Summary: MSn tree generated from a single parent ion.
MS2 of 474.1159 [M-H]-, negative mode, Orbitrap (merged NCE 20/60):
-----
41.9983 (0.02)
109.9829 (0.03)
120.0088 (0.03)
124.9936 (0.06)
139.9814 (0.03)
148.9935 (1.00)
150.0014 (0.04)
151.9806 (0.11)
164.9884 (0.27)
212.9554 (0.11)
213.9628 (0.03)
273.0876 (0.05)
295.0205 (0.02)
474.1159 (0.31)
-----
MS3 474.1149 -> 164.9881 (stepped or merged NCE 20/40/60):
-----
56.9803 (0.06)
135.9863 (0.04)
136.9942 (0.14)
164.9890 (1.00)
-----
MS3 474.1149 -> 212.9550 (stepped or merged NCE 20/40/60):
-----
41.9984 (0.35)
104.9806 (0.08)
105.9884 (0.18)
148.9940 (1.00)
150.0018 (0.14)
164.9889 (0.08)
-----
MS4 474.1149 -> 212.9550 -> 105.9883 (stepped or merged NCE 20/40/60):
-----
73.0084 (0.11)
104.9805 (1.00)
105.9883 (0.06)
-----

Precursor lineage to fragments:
C22H24N3O5S2- -(C15H21N2O2)-> C7H3NO3S2-
1. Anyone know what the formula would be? C22H25N3O5S2
2. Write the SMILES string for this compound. c1(=O)[nH]c2ccc(S(=O)(=O)N3CCC(C(=O)NCc4ccc(OCC)cc4)CC3)cc2s1
3. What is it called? N-[(4-ETHOXYPHENYL)METHYL]-1-[(2-OXO-2,3-DIHYDRO-1,3-BENZOTHIAZOL-6-YL)SULFONYL]PIPERIDINE-4-CARBOXAMIDE
